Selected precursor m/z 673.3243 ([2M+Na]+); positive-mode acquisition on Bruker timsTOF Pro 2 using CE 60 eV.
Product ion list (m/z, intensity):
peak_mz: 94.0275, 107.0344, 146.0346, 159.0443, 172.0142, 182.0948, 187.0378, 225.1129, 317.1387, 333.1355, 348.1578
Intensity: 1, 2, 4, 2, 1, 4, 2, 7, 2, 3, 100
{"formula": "C20H23NO3", "precursor_ion": "C40H46N2NaO6+", "fragments": "348.1578 C20H23NNaO3+, 182.0948 C11H13NNa+, 146.0346 C7H7NaO2+", "smiles": "COc1ccccc1OCC(=O)N1CCC(c2cccc(C)c2)C1"}
